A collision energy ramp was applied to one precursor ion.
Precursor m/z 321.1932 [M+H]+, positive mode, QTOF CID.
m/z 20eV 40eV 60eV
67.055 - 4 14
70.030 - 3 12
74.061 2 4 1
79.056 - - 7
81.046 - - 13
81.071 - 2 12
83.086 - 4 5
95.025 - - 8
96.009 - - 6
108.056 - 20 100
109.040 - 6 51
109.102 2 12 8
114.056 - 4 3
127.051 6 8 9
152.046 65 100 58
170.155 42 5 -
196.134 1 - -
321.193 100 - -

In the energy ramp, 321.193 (C16H25N4O3+) starts as the base peak and 108.056 (C5H6N3+) ends as it.
Give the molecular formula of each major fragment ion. 170.155 C10H20NO+; 152.046 C6H6N3O2+; 109.102 C8H13+; 109.040 C5H5N2O+; 108.056 C5H6N3+; 81.071 C6H9+; 81.046 C4H5N2+; 70.030 C3H4NO+
Chemical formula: C16H24N4O3
Suggested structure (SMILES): COc1nccc(NC(=O)N2CCOC(C3CCCCC3)C2)n1
